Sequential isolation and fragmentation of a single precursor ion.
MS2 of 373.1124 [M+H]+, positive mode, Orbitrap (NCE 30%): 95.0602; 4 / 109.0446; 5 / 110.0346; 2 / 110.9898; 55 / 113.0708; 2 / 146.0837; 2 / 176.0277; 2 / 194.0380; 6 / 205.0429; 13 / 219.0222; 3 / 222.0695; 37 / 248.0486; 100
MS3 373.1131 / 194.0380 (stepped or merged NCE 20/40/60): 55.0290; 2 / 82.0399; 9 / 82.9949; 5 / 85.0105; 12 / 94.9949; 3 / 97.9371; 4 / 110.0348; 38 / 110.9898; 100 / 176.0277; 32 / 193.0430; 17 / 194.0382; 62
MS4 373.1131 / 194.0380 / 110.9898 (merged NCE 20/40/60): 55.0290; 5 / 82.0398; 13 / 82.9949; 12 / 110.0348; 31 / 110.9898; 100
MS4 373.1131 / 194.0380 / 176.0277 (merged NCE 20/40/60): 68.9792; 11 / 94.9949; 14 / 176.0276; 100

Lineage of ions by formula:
C18H18FN4O2S+, minus C10H10FNO gives C8H8N3OS+, minus H2O gives C8H6N3S+
- What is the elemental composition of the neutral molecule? C18H17FN4O2S
- Connectivity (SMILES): O=C(NCc1cccc(F)c1)N1CCC(c2noc(-c3cccs3)n2)C1
